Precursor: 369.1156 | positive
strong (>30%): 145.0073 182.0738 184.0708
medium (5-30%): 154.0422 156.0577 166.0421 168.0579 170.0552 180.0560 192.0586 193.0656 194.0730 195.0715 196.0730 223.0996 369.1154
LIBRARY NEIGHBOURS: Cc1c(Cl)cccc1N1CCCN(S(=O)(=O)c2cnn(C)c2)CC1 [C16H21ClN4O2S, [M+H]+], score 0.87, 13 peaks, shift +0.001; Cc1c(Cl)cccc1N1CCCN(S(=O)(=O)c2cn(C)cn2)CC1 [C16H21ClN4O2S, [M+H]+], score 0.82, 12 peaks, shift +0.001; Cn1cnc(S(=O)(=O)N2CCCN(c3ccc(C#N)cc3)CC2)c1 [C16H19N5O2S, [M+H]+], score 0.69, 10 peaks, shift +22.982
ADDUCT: [M+H]+
CANDIDATE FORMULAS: C14H15ClF2N8 (+1.9 ppm), C16H21ClN4O2S (+2.6 ppm), C15H21N4O3PS (+3.1 ppm), C11H23F3N2O4S2 (+8.7 ppm); 130 CHNOPSFCl formulas within 10 ppm
FORMULA: C16H21ClN4O2S
FRAGMENTS: 194.0730 C11H13ClN+, 182.0738 C10H13ClN+, 168.0579 C9H11ClN+, 166.0421 C9H9ClN+, 145.0073 C4H5N2O2S+
SMILES: Cc1c(Cl)cccc1N1CCCN(S(=O)(=O)c2ccnn2C)CC1
INSTRUMENT: Bruker timsTOF Pro 2
COLLISION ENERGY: 40 eV
CCS: 179.4
